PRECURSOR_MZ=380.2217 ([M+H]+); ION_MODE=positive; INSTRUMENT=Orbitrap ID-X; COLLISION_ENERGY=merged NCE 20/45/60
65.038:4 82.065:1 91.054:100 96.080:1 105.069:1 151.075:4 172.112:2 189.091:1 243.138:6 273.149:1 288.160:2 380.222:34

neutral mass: 379.2147
candidate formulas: C24H29NO3 (-0.8 ppm), C19H32F3NOS (-3.3 ppm), C21H30FNO4 (-3.9 ppm), C14H30ClF4N5 (+4.8 ppm), C18H34ClNO5 (+4.9 ppm); 22 CHNOPSFCl formulas within 5 ppm
formula: C24H29NO3
fragments: 243.138 C16H19O2+, 151.075 C9H11O2+, 91.054 C7H7+, 65.038 C5H5+
smiles: C(c1ccccc1)N1CCC(CC2Cc3cc(OC)c(OC)cc3C2=O)CC1
name: donepezil
